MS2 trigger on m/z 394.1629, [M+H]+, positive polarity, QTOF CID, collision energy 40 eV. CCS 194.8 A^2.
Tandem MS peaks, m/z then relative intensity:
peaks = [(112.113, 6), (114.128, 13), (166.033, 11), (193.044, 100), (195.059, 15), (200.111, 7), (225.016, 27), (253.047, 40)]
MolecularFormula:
C19H27N3O2S2
Write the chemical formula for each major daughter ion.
253.047 C11H13N2OS2+, 225.016 C9H9N2OS2+, 193.044 C9H9N2OS+
Compound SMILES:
Cc1sc2nc(CSC(C)C(=O)N3CCC(C)CC3C)[nH]c(=O)c2c1C
